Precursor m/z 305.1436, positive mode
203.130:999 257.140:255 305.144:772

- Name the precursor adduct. [M+H]+
- Formula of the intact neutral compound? C15H20N4OS
- Elemental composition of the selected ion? C15H21N4OS+
- Elucidated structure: CSCCC(=O)N1CCC(c2nnc3ccccn23)CC1
- Molecule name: 3-(methylsulfanyl)-1-(4-{[1,2,4]triazolo[4,3-a]pyridin-3-yl}piperidin-1-yl)propan-1-one
- MS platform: Bruker timsTOF Pro 2
- Which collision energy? 20 eV
- Collision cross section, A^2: 164.7
